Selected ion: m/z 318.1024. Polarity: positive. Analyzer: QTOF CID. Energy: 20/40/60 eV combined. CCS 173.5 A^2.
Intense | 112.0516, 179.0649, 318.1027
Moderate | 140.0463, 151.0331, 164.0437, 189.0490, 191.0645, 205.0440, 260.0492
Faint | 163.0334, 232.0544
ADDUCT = [M+H]+
NEUTRAL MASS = 317.0946
CANDIDATE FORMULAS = C14H12F5N3 (0.0 ppm), C15H21Cl2NO2 (+0.6 ppm), C14H15N5O2S (+1.5 ppm), C11H16FN5O3S (-2.1 ppm), C8H18Cl2FN7O (+5.5 ppm); 55 CHNOPSFCl formulas within 10 ppm
FORMULA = C14H15N5O2S
PRECURSOR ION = C14H16N5O2S+
FRAGMENTS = 205.0440 C10H9N2OS+, 191.0645 C10H11N2S+, 189.0490 C10H9N2S+, 179.0649 C9H11N2S+, 163.0334 C8H7N2S+, 151.0331 C7H7N2S+, 140.0463 C5H6N3O2+, 112.0516 C4H6N3O+
GROUPS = amide; benzene ring; thiazole
NAME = N-(6-ethyl-1,3-benzothiazol-2-yl)-2-(4-methyl-5-oxo-4,5-dihydro-1H-1,2,4-triazol-1-yl)acetamide
SMILES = CCc1ccc2nc(NC(=O)Cn3ncn(C)c3=O)sc2c1
